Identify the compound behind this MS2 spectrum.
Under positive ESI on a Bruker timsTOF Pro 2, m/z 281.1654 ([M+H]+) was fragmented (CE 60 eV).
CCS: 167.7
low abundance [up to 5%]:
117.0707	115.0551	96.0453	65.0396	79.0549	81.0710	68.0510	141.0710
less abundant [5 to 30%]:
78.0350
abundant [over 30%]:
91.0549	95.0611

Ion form [M+H]+; neutral M computed as 281.1654 - 1.0073 = 280.1581.
Of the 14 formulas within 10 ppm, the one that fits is C18H20N2O (+2.0 ppm, RDBE 10).
Can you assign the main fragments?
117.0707 C9H9+, loss of C9H12N2O
115.0551 C9H7+, loss of C9H14N2O
96.0453 C5H6NO+, loss of C13H15N
95.0611 C5H7N2+, loss of C13H14O
91.0549 C7H7+, loss of C11H14N2O; benzyl/tropylium
78.0350 C5H4N+, loss of C13H17NO
Verdict: O=C(Nc1ccncc1)C1CCCC1Cc1ccccc1 (formula C18H20N2O).
Isomers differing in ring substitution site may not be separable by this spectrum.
